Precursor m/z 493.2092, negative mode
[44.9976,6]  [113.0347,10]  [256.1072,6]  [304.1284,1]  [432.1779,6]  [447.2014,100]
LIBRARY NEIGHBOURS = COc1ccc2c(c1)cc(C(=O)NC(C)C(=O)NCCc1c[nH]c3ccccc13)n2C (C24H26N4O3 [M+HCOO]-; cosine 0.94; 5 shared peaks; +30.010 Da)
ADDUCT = [M+HCOO]-
NEUTRAL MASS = 448.2111
CANDIDATE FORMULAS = C25H28N4O4 (-0.1 ppm), C25H36O3S2 (+0.9 ppm), C20H31F3N4O2S (-2.2 ppm), C25H31ClF2N2O (+3.8 ppm), C15H29ClF4N8O (+4.7 ppm); 82 CHNOPSFCl formulas within 5 ppm
FORMULA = C25H28N4O4
CLASS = Carboxylic acids and derivatives
GROUPS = amide; methoxy; benzene ring; indole
NAME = N-((2S)-1-((2-(1H-indol-3-yl)ethyl)amino)-1-oxopropan-2-yl)-4,7-dimethoxy-1-methyl-1H-indole-2-carboxamide
SMILES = c1(CCNC(=O)C(C)NC(=O)c2cc3c(OC)ccc(OC)c3n2C)c[nH]c2ccccc12
INSTRUMENT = Orbitrap ID-X
COLLISION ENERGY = NCE 20
